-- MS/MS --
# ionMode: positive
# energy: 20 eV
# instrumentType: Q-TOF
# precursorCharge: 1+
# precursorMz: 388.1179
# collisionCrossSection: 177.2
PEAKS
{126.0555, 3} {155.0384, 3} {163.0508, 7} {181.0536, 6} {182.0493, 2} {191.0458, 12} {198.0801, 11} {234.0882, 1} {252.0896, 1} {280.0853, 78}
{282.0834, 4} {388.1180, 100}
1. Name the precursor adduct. [M+H]+
2. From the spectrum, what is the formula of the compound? C18H18ClN5O3
3. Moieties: amide; aniline nitrogen; pyridine; piperazine; furan; aryl chloride
4. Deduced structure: c1(-c2noc(CCC(=O)N3CCN(c4ncccc4Cl)CC3)n2)ccoc1
